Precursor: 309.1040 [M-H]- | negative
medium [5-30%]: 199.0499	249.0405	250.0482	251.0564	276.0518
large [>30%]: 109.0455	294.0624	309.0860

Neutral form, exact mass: 310.1118
Formulas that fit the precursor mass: C18H15FN2O2 (-1.5 ppm), C12H23ClN2O3S (-1.7 ppm), C11H20F5O2P (-2.7 ppm), C14H24Cl2O3 (+3.3 ppm), C9H18N4O8 (-3.8 ppm); 26 CHNOPSFCl formulas within 5 ppm
Formula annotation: C18H15FN2O2
Assign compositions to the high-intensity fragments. 109.0455 C7H6F-
Detected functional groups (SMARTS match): amide, benzene ring, pyridine, furan, aryl fluoride
Compound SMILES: O=C(Cc1ccc(F)cc1)NCc1ccc(-c2ccoc2)nc1
Which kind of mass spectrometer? Orbitrap ID-X, MSn scans merged into one pseudo-MS2
Which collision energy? merged NCE 20/30/40/60
